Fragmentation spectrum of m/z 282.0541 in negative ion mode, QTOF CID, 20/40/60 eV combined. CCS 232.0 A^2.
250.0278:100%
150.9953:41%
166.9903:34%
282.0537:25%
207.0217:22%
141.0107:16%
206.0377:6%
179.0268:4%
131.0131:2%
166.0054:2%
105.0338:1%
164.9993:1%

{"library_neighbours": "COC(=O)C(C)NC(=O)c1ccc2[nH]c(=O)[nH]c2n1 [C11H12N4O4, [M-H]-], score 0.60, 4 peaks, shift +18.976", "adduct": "[M-H]-", "neutral_mass": "283.0611", "formula": "C13H14ClNO4", "fragments": "250.0278 C12H9ClNO3-, 207.0217 C11H8ClO2-, 206.0377 C11H9ClNO-, 166.9903 C8H4ClO2-, 150.9953 C8H4ClO-, 141.0107 C7H6ClO-", "smiles": "O=C(OC)C1(NC(=O)Cc2cc(Cl)ccc2O)CC1", "name": "methyl 1-[2-(5-chloro-2-hydroxyphenyl)acetamido]cyclopropane-1-carboxylate"}
